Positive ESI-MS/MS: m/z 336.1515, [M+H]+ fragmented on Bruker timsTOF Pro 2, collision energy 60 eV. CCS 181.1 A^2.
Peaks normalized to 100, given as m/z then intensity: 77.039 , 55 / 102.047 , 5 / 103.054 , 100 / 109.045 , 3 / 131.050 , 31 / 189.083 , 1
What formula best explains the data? C20H18FN3O. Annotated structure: c1(-n2ccc(CCNC(=O)c3ccc(C=C)cc3)n2)ccc(F)cc1.
